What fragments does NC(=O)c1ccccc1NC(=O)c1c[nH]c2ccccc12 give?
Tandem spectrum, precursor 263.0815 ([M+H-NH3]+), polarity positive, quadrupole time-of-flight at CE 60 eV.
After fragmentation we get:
peak_mz Intensity
144.0452 0.52
120.0437 0.04
116.0501 1.00
92.0498 0.08
90.0345 0.13
89.0391 0.47
